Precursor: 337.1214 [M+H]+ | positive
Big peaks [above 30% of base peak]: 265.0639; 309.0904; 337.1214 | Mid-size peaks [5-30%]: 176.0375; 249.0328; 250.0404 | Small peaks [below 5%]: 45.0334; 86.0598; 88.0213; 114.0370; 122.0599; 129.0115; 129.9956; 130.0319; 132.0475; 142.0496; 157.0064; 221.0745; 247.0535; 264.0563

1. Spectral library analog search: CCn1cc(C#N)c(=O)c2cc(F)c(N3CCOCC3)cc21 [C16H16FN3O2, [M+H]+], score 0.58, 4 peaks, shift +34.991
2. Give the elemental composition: C16H20N2O4S
3. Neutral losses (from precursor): C2H4 (ethylene) to 309.0904
4. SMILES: CCOC(=O)c1sc(=Nc2ccc(OC)cc2)n(CCO)c1C
5. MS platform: Orbitrap ID-X
6. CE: stepped or merged NCE 20/45/60
